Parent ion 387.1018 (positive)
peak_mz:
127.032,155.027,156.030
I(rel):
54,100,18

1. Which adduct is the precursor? [M+Na]+
2. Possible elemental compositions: C17H21ClN4OS (+0.3 ppm), C22H20O3S (-2.0 ppm), C13H22FN4O3PS (-2.3 ppm); 59 CHNOPSFCl formulas within 5 ppm
3. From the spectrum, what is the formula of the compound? C17H21ClN4OS
4. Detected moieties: tertiary amine; urea; benzene ring; thiazole; aryl chloride
5. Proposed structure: Cc1nc(CN2CCCN(C(=O)Nc3cccc(Cl)c3)CC2)cs1
6. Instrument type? Orbitrap ID-X
7. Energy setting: NCE 60
